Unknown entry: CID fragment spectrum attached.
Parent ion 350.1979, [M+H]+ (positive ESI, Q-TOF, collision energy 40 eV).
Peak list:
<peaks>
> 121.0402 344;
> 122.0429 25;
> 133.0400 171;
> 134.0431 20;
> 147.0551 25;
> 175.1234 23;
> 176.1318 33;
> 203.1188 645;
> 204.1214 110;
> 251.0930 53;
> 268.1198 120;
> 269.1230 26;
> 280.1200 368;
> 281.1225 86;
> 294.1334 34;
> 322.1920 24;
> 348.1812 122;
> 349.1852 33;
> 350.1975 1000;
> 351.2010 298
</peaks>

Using [M+H]+, the arithmetic 350.1979 - 1.0073 gives 349.1906 Da for M.
10 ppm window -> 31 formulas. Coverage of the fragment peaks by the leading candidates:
C12H25ClFN9 +0.2 ppm, 73%
C20H23N5O +1.0 ppm, 75%
C17H24FN5O2 -2.2 ppm, 49%
Coverage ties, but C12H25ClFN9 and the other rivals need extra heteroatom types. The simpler C20H23N5O is right (+1.0 ppm; RDBE 12).
Fragment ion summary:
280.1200 C15H14N5O+, loss of C5H10
268.1198 C14H14N5O+, loss of C6H10
203.1188 C12H15N2O+, loss of C8H9N3
133.0400 C7H5N2O+, loss of C13H19N3
121.0402 C6H5N2O+, loss of C14H19N3
Bond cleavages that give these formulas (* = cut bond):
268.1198 *N(*)c1ccc(C(=O)Nc2cc3cn[nH]c3cc2C)cn1
203.1188 *C(=O)c1ccc(N2CCCCCC2)nc1
121.0402 *NC(=O)c1ccc(*)nc1
The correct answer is 6-(azepan-1-yl)-N-(6-methyl-1H-indazol-5-yl)pyridine-3-carboxamide, C20H23N5O, SMILES Cc1cc2[nH]ncc2cc1NC(=O)c1ccc(N2CCCCCC2)nc1.
